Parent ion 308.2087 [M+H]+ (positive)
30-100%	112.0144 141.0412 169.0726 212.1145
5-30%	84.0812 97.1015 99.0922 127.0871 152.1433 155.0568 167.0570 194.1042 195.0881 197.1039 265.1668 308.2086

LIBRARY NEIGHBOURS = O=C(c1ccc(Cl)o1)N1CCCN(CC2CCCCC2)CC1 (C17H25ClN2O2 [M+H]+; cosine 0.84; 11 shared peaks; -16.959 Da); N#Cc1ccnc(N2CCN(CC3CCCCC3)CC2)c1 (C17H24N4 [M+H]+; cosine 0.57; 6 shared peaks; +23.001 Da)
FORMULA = C15H25N5O2
RDBE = 6
SMILES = O=C(c1nc(=O)[nH][nH]1)N1CCCN(CC2CCCCC2)CC1
NAME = 5-[4-(cyclohexylmethyl)-1,4-diazepane-1-carbonyl]-2,3-dihydro-1H-1,2,4-triazol-3-one
INSTRUMENT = Bruker timsTOF Pro 2
COLLISION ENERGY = 40 eV
CCS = 176.0
